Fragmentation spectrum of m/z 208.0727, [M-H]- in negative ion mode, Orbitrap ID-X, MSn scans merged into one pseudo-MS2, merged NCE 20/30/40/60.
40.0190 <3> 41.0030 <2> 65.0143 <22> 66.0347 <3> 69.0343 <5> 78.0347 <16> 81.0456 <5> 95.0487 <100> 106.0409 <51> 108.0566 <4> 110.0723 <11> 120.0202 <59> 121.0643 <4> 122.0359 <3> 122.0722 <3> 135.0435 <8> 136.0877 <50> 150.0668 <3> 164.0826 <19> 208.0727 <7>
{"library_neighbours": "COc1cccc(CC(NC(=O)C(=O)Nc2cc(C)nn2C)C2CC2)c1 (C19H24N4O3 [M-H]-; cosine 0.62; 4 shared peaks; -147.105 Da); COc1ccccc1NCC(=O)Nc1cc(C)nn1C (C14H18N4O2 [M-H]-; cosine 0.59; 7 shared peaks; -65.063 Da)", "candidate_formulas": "C9H11N3O3 (-0.3 ppm), C7H13F2N3S (+0.7 ppm)", "formula": "C9H11N3O3", "smiles": "Cc1cc2n(n1)CCC(=O)N2CC(=O)O"}
